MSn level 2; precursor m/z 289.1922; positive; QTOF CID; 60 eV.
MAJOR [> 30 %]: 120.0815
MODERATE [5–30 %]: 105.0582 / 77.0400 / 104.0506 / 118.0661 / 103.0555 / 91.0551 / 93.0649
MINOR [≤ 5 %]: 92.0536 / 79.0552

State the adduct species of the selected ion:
[M+H]+
What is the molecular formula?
C17H24N2O2
Proposed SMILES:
C=CCOC1CCN(C(=O)CN(C)c2ccccc2)CC1
